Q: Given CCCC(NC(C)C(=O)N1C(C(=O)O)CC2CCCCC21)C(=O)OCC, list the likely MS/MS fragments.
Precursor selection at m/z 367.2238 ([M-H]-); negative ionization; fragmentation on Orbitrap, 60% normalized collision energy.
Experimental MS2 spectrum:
41.0029 : 65 C2HO- | 43.0185 : 97 C2H3O- | 83.0499 : 77 C5H7O- | 95.0373 : 29 C5H5NO- | 96.0816 : 66 C6H10N- | 109.0531 : 27 C6H7NO- | 124.0766 : 176 C7H10NO- | 168.1029 : 999 C9H14NO2-
